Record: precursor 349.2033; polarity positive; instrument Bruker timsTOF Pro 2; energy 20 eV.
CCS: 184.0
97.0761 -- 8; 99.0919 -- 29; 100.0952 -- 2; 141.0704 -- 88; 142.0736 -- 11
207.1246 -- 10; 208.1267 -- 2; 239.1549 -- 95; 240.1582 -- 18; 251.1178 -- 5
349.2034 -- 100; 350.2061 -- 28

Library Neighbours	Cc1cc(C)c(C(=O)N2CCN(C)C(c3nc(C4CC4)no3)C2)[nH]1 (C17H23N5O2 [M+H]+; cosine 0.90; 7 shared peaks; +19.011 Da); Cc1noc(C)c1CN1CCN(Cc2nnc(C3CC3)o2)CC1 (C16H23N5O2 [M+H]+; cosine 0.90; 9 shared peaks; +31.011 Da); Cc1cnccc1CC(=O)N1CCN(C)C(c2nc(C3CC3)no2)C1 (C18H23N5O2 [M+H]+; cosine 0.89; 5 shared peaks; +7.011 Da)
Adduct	[M+H]+
Formula	C21H24N4O
Fragments	239.1549 C16H19N2+, 207.1246 C10H15N4O+, 141.0704 C11H9+, 99.0919 C5H11N2+, 97.0761 C5H9N2+
Groups	tertiary amine; benzene ring; piperazine
Name	1-[(5-cyclopropyl-1,3,4-oxadiazol-2-yl)methyl]-4-[(naphthalen-1-yl)methyl]piperazine
Smiles	c1ccc2c(CN3CCN(Cc4nnc(C5CC5)o4)CC3)cccc2c1
